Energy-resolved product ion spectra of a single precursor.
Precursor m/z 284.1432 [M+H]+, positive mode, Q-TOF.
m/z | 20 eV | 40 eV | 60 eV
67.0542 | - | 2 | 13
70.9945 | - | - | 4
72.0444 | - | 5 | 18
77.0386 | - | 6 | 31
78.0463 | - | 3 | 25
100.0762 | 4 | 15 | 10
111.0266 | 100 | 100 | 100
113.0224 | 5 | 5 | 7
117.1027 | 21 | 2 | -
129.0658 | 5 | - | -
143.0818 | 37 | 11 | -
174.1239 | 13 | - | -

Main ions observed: 174.1239 C7H16N3O2+; 143.0818 C6H11N2O2+; 117.1027 C5H13N2O+; 111.0266 C6H7S+; 100.0762 C5H10NO+; 72.0444 C3H6NO+
Neutral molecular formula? C13H21N3O2S
Can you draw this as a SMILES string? Cc1ccc(CN(C)C(=O)NCCC(=O)N(C)C)s1
